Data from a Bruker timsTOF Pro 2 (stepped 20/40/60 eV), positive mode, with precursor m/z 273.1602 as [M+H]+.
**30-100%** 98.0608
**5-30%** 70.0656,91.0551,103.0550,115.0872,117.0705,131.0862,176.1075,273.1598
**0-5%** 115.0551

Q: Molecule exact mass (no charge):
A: 272.1525
Q: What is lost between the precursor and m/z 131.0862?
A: C6H10N2O2
Q: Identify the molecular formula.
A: C16H20N2O2
Q: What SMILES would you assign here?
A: CN1CC(NC(=O)C2(c3ccccc3)CCC2)CC1=O
